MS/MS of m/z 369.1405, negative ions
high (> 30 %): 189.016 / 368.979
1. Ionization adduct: [M+Cl]-
2. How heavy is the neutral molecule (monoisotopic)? 334.1715
3. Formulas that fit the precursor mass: C18H26N2O2S (-1.2 ppm), C12H25F3N2O5 (-1.4 ppm), C13H26F4N2OS (+2.7 ppm), C10H25ClF2N6O2 (+4.6 ppm), C15H27FN2O3S (-4.6 ppm); 18 CHNOPSFCl formulas within 5 ppm
4. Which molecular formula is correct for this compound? C18H26N2O2S
5. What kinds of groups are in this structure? nitrile, sulfonamide, benzene ring, pyrrolidine
6. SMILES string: Cc1ccccc1C1CC(C)N(S(=O)(=O)CC(C)(C)CC#N)C1
7. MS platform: Orbitrap ID-X
8. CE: NCE 15%
